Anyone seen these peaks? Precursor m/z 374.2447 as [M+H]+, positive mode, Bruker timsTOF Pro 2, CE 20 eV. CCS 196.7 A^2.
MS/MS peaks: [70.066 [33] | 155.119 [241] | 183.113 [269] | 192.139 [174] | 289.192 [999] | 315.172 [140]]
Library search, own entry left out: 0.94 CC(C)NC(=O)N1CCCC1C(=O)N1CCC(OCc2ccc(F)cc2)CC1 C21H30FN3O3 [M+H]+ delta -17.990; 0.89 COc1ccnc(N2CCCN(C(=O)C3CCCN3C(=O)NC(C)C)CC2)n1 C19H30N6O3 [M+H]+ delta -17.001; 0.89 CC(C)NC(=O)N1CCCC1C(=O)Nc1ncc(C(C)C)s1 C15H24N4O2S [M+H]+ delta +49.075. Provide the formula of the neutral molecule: C21H31N3O3. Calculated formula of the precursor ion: C21H32N3O3+. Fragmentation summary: 315.172 C18H23N2O3+, 289.192 C17H25N2O2+, 192.139 C12H18NO+, 183.113 C9H15N2O2+, 155.119 C8H15N2O+. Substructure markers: 70.066 = pyrrolinium (proline/pyrrolidine immonium). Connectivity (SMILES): CC(C)NC(=O)N1CCCC1C(=O)N1CCC(OCc2ccccc2)CC1.
